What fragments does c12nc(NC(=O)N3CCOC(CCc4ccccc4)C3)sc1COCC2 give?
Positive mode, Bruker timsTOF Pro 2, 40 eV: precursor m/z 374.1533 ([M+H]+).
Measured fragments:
91.055;106 / 116.062;22 / 129.070;35 / 131.086;752 / 153.012;284 / 183.023;1000 / 185.020;64 / 192.139;164
